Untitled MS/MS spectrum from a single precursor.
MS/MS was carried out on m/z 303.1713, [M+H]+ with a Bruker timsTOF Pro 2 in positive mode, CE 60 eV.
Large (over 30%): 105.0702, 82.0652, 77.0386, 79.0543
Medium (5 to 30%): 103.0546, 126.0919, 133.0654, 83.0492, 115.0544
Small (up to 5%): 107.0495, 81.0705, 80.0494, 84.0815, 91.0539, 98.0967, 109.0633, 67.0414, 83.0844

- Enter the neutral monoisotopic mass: 302.1630
- What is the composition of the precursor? C17H23N2O3+
- For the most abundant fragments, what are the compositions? 133.0654 C9H9O+, 126.0919 C7H12NO+, 105.0702 C8H9+, 103.0546 C8H7+, 83.0492 C5H7O+, 82.0652 C5H8N+, 79.0543 C6H7+, 77.0386 C6H5+
- Formula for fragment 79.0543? C6H7+
- Seeing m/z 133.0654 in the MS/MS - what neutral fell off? C8H14N2O2
- Characteristic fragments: 77.0386 = phenyl
- Give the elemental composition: C17H22N2O3
- Total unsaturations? 8
- Functional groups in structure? amide, benzene ring, piperidine
- Structure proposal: NC(=O)CC1CCN(C(=O)C2COc3ccccc3C2)CC1
- Best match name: 2-[1-(3,4-dihydro-2H-1-benzopyran-3-carbonyl)piperidin-4-yl]acetamide
